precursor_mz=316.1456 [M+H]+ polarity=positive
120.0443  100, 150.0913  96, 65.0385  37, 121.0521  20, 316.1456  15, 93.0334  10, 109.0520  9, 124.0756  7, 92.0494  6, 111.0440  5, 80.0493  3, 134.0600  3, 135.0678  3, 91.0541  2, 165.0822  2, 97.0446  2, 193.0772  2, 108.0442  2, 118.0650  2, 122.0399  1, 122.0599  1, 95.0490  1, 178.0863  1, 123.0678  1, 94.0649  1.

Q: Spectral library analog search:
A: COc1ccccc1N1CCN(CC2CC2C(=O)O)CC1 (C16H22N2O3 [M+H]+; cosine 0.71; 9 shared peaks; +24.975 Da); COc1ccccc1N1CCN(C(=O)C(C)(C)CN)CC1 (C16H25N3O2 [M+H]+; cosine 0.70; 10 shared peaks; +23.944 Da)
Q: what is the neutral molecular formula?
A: C17H18FN3O2
Q: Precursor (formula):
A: C17H19FN3O2+
Q: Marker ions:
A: 91.0541 = benzyl/tropylium
Q: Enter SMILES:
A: COc1ccccc1NC(C)C(=O)NN=Cc1ccc(F)cc1
Q: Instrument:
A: Orbitrap ID-X, MSn scans merged into one pseudo-MS2
Q: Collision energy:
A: stepped or merged NCE 15/20/30/40/60
